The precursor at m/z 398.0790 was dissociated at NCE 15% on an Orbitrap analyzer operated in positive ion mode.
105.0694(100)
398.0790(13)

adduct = [M+H]+
neutral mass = 397.0719
formula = C20H16FN3OS2
fragments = 105.0694 C8H9+
smiles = Cc1ccc(CSc2nc3cc(-c4ccc(F)cc4)sc3c(=O)n2N)cc1
